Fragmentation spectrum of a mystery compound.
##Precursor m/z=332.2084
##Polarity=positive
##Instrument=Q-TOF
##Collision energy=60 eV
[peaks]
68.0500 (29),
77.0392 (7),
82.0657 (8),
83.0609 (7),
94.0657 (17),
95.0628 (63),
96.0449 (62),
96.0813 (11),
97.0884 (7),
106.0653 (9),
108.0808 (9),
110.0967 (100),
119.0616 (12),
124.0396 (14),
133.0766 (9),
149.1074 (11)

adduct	[M+H]+
neutral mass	331.2008
precursor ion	C17H26N5O2+
formula	C17H25N5O2
smiles	Cc1nc(C)c(C(=O)NCC2CCCN(C)C2c2ccnn2C)o1
